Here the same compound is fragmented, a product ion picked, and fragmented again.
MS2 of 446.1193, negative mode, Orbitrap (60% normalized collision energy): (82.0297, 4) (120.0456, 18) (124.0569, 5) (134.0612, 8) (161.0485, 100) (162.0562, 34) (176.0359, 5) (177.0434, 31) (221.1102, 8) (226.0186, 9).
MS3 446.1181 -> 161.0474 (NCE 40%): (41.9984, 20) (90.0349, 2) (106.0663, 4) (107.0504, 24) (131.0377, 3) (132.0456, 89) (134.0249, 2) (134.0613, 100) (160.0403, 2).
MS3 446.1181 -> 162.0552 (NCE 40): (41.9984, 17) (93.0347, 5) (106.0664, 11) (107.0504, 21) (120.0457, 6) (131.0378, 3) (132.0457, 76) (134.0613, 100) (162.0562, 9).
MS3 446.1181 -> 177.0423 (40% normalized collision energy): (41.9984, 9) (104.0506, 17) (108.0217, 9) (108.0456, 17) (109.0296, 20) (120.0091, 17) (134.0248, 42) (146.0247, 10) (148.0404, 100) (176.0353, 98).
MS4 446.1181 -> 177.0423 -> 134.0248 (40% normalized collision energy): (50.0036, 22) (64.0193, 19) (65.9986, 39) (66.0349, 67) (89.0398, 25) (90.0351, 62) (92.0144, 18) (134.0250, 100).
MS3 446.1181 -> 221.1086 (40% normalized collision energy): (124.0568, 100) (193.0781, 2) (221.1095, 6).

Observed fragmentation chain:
C21H21FN3O5S- -(C12H14FN2O3S)-> C9H7NO2-
C21H21FN3O5S- -(C12H13FN2O3S)-> C9H8NO2-
What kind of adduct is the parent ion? [M-H]-
What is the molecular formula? C21H22FN3O5S
Translate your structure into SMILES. Cc1ccc(NC(=O)C2CCCN2S(=O)(=O)c2cc3c(cc2C)NC(=O)CO3)cc1F
